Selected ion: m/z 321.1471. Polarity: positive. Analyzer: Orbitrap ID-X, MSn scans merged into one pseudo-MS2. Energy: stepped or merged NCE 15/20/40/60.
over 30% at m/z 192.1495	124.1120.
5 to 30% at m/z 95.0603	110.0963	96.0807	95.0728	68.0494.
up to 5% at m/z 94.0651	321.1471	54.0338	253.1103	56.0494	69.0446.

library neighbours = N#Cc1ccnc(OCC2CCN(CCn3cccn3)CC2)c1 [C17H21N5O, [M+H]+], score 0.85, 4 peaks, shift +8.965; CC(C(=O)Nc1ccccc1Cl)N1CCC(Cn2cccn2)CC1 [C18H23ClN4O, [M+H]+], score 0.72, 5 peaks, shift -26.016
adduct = [M+H]+
candidate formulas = C15H21N4O2P (-1.2 ppm), C16H21ClN4O (-1.8 ppm), C11H21ClF4N4 (+2.3 ppm), C9H20F4N6S (-2.5 ppm), C9H18ClFN10 (+3.1 ppm); 23 CHNOPSFCl formulas within 5 ppm
formula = C16H21ClN4O
fragments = 192.1495 C11H18N3+, 124.1120 C8H14N+, 95.0603 C5H7N2+
smiles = Clc1cnccc1OCC1CCN(CCn2cccn2)CC1
